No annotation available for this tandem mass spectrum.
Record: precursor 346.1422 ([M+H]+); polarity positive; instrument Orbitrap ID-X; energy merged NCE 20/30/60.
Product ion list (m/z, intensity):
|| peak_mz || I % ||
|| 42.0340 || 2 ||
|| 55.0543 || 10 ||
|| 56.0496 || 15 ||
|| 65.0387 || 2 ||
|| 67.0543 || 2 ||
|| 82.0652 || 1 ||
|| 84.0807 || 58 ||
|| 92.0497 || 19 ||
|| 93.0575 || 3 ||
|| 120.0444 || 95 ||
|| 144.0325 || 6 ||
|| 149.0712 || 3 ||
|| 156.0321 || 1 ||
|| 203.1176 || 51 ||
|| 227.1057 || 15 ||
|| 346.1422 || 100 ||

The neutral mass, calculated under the [M+H]+ assumption, is 346.1422 - 1.0073 = 345.1349 Da.
Candidates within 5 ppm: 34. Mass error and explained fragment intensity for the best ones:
C15H16FN7O2 -0.1 ppm, 100%
C17H20ClN5O -2.1 ppm, 100%
C18H15N7O +3.2 ppm, 100%
Fragment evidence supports C17H20ClN5O and C18H15N7O equally; accepted formula C17H20ClN5O at -2.1 ppm with RDBE 10.
Working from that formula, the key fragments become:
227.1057 C10H16ClN4+, loss of C7H5NO
203.1176 C12H15N2O+, loss of C5H6ClN3
120.0444 C7H6NO+, loss of C10H15ClN4
92.0497 C6H6N+, loss of C11H15ClN4O
84.0807 C5H10N+, loss of C12H11ClN4O; tetrahydropyridinium (piperidine type)
Portions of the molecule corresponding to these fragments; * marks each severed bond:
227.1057 *N1CCC(N(C)c2ncc(Cl)cn2)CC1
203.1176 *C1CCN(C(=O)Cc2cccnc2)CC1
120.0444 *C(=O)Cc1cccnc1
92.0497 *Cc1cccnc1
Compound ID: 1-{4-[(5-chloropyrimidin-2-yl)(methyl)amino]piperidin-1-yl}-2-(pyridin-3-yl)ethan-1-one; molecular formula C17H20ClN5O; SMILES CN(c1ncc(Cl)cn1)C1CCN(C(=O)Cc2cccnc2)CC1
